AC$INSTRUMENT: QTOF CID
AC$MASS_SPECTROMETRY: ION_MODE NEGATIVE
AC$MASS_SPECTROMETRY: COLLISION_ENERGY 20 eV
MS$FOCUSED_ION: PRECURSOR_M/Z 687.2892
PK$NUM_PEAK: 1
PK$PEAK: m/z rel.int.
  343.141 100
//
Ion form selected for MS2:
[2M-H]-
Neutral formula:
C17H20N4O4
MS2 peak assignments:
343.141 C17H19N4O4-
